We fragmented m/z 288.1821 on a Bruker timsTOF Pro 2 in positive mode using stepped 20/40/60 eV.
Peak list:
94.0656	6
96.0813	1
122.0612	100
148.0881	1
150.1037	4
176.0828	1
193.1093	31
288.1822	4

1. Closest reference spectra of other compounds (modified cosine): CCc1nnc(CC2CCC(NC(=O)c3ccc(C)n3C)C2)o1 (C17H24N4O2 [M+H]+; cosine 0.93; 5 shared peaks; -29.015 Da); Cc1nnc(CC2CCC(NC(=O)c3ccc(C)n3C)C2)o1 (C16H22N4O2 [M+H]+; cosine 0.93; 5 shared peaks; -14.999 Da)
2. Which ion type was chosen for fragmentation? [M+H]+
3. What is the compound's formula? C15H21N5O
4. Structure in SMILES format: Cc1nc(C2CCCCN2C(=O)c2ccc(C)n2C)n[nH]1
